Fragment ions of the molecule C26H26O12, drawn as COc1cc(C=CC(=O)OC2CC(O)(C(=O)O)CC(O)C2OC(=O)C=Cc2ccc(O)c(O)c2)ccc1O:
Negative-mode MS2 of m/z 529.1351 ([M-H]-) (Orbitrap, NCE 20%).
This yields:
161.0235 / 4% <C9H5O3->
173.0446 / 48% <C7H9O5->
179.0339 / 7% <C9H7O4->
193.0493 / 5% <C10H9O4->
335.0759 / 10% <C16H15O8->
349.0923 / 3% <C17H17O8->
367.1024 / 100% <C17H19O9->
529.1346 / 20% <C26H25O12->
